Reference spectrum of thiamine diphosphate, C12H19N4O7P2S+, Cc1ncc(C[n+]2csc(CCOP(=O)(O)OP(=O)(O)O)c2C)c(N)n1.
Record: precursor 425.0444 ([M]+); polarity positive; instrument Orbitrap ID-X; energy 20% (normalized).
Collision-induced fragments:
strong (>30%): 122.071 [C6H8N3+]
medium (5-30%): 303.981 [C6H12NO7P2S+]
weak (<5%): 126.037 [C6H8NS+] 425.046 [C12H19N4O7P2S+]
